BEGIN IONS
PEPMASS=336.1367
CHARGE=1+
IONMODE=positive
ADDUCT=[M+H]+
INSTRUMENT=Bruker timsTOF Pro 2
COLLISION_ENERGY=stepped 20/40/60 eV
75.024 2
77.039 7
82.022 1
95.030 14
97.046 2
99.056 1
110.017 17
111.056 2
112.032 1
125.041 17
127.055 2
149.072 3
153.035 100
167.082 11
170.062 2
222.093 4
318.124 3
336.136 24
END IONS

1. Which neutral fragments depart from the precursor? H2O (water) to 318.124
2. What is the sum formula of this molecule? C16H18FN3O4
3. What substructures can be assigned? amide; methoxy; benzene ring; pyrazole; aryl fluoride
4. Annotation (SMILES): COc1cccc(C(=O)NC2COCC2Oc2cnn(C)c2)c1F
